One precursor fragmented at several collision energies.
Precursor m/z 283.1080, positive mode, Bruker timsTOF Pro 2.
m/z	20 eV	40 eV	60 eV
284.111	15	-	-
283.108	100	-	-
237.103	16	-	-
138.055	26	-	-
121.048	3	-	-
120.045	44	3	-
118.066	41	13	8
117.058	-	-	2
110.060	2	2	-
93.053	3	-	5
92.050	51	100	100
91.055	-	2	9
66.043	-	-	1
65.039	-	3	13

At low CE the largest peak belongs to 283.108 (C16H15N2O3+); by high CE, 92.050 (C6H6N+) is largest.
- Which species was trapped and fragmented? [M+H]+
- Assign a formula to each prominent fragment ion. 237.103 C15H13N2O+; 120.045 C7H6NO+; 118.066 C8H8N+; 92.050 C6H6N+
- Which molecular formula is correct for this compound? C16H14N2O3
- Putative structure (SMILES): c1cccc2c1N(C(=O)c1cccc(C)n1)CC2C(=O)O
